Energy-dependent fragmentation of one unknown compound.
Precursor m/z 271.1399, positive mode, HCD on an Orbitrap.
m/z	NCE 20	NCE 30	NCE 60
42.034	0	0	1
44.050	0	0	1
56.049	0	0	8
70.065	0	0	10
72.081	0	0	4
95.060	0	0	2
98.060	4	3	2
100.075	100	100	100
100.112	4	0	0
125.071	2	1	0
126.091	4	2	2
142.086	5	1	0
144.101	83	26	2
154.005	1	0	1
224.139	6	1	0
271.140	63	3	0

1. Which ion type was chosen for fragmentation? [M+H]+
2. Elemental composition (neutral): C11H18N4O4
3. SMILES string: Cc1ncc([N+](=O)[O-])n1CC(O)CN1CCOCC1
4. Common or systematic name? Morinidazole (R enantiomer)
